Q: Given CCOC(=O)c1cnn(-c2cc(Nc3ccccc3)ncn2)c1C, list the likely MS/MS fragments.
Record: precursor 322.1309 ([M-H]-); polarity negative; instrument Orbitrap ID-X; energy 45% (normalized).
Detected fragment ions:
>30%	250.1088 [C14H12N5-],322.1298 [C17H16N5O2-]
5-30%	294.0987 [C15H12N5O2-],185.0825 [C10H9N4-],209.0825,276.0877 [C15H10N5O-],169.0637 [C10H7N3-]
<5%	168.0557 [C10H6N3-],153.0664 [C7H9N2O2-],249.0768 [C14H9N4O-],184.0746 [C10H8N4-],158.0355,117.0450,81.0454 [C4H5N2-],172.0383 [C8H4N4O-],183.0663 [C10H7N4-]
